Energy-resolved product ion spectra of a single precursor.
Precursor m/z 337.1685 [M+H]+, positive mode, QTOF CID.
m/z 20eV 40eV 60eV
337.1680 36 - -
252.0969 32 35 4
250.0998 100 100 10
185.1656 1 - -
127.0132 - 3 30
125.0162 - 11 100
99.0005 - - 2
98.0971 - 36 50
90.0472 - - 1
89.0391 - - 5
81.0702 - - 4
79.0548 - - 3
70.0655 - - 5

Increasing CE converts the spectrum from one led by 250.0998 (C14H17ClNO+) to one led by 125.0162 (C7H6Cl+).
Fragment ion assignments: 250.0998 C14H17ClNO+; 125.0162 C7H6Cl+; 98.0971 C6H12N+. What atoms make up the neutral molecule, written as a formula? C18H25ClN2O2. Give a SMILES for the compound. C1CCCN(C(=O)Cc2ccccc2Cl)C1CN1CCOCC1.
